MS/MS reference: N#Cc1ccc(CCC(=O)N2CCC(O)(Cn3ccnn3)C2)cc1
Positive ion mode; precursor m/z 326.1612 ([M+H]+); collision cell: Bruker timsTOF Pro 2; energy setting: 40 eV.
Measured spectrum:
above 30% of base peak: 130.066, 100.076, 82.065. 5-30%: 103.054, 116.050, 70.040, 169.110, 70.065, 71.049. below 5%: 86.060, 72.045, 77.039, 124.076, 89.038, 171.093.
